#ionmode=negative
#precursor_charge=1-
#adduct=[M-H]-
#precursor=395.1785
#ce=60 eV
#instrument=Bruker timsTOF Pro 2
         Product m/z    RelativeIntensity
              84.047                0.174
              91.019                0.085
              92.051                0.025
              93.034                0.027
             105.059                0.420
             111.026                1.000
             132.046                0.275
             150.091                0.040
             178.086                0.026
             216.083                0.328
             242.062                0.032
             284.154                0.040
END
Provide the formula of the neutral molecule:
C23H25FN2O3
Exercise: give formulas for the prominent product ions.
216.083 C13H11FNO-, 132.046 C8H6NO-, 111.026 C6H4FO-
Functional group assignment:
amide, benzene ring, piperidine, aryl fluoride
Deduced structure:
O=C(Nc1cccc(COc2cccc(F)c2)c1)C1CCN(C(=O)C2CC2)CC1
